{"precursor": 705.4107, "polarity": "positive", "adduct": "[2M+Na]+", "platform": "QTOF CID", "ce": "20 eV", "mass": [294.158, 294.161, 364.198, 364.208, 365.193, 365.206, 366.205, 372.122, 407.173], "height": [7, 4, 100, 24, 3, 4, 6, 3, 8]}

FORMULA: C20H27N3O2
NAME: 1-{1-[(5,6-dimethyl-1-benzofuran-2-yl)methyl]piperidin-4-yl}-1,3-diazinan-2-one
SMILES: Cc1cc2cc(CN3CCC(N4CCCNC4=O)CC3)oc2cc1C
